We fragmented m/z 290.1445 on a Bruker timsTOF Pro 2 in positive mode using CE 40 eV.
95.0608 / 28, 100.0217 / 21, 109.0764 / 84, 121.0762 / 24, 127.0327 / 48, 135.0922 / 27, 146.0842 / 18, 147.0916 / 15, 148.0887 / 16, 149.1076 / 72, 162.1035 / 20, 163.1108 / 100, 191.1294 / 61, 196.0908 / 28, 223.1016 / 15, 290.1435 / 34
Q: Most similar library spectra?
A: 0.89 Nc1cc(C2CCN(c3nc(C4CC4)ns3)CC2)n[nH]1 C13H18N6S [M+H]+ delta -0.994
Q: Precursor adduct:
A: [M+H]+
Q: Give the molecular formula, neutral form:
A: C14H19N5S
Q: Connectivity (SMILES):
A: n1c(C2CC2)nsc1N1CCC(c2cc(C)n[nH]2)CC1
Q: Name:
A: 1-(3-cyclopropyl-1,2,4-thiadiazol-5-yl)-4-(3-methyl-1H-pyrazol-5-yl)piperidine
